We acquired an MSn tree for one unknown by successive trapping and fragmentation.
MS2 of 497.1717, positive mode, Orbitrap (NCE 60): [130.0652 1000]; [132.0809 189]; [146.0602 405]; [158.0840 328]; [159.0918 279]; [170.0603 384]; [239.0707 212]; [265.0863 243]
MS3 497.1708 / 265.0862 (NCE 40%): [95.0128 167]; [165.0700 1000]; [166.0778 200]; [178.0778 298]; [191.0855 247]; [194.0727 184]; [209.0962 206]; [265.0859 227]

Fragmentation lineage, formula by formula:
C29H25N2O6+, minus C12H12N2O3 gives C17H13O3+
Q: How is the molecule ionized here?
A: [M+H]+
Q: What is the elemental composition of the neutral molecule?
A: C29H24N2O6
Q: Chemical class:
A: Phenylpropanoids and polyketides > Neoflavonoids
Q: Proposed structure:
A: O=C(O)C(Cc1c[nH]c2ccccc12)NC(=O)C(C)Oc1ccc2c(-c3ccccc3)cc(=O)oc2c1
Q: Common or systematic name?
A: EiM07-19711
